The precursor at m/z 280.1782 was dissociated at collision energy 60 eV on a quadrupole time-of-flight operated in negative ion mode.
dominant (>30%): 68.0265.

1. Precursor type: [M-H]-
2. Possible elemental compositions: C13H23N5O2 (+1.1 ppm), C10H24FN5O3 (-3.0 ppm), C12H28ClN3O2 (-5.4 ppm), C12H27NO6 (+5.8 ppm); 7 CHNOPSFCl formulas within 10 ppm
3. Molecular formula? C13H23N5O2
4. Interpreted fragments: 68.0265 C2H2N3-
5. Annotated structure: n1cnn(CC(C)NC(=O)N2CCOC(C)(CC)C2)c1
